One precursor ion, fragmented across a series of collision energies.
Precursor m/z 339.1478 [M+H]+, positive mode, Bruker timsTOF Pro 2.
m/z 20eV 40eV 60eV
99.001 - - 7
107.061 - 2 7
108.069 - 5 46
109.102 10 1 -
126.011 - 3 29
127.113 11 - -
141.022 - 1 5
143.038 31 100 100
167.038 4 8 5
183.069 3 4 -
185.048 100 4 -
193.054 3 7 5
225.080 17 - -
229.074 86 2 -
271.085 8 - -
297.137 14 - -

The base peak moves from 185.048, C8H10ClN2O+, at the lowest energy to 143.038, C6H8ClN2+, at the highest.
Question: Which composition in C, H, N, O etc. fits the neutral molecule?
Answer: C17H23ClN2O3
Question: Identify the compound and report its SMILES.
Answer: CCC(OC1CCCC1)C(=O)Nc1cc(Cl)ccc1NC(C)=O
